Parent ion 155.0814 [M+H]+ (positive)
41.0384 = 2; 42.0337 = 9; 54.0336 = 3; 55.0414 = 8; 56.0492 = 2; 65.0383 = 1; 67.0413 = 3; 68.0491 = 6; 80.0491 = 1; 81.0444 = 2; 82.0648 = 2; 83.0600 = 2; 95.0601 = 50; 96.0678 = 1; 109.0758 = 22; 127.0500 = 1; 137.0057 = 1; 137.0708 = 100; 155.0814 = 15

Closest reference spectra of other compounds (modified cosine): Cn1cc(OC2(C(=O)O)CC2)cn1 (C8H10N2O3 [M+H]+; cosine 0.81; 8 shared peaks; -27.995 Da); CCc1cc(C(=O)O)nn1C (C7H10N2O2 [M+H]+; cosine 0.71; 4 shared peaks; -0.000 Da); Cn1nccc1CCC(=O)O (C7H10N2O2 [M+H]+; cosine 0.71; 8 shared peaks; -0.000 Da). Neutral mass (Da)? 154.0742. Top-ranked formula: C7H10N2O2. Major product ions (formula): 137.0708 C7H9N2O+; 109.0758 C6H9N2+; 95.0601 C5H7N2+. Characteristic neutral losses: H2O (water) to 137.0708; CH2O2 (formic acid (or H2O + CO)) to 109.0758; C2H4O2 (acetic acid) to 95.0601. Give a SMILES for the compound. c1(CCC(=O)O)ccn(C)n1. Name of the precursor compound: 3-(1-methyl-1H-pyrazol-3-yl)propanoic acid. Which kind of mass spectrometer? Orbitrap ID-X. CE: NCE 15/20/60 merged.
